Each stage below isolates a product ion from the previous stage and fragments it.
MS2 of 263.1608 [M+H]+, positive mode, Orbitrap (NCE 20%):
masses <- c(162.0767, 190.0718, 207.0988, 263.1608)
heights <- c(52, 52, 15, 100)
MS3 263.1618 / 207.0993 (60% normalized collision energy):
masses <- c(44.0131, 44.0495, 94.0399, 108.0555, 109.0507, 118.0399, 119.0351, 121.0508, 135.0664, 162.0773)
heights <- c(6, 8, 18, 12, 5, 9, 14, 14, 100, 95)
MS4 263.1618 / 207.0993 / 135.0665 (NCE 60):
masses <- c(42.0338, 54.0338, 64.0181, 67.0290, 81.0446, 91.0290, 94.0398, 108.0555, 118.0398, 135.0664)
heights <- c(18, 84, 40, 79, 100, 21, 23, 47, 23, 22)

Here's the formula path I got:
C12H19N6O+, minus C4H8 gives C8H11N6O+
Neutral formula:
C12H18N6O
Structure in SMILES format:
CC(Nc1ncnc2nc[nH]c12)C(=O)NC(C)(C)C
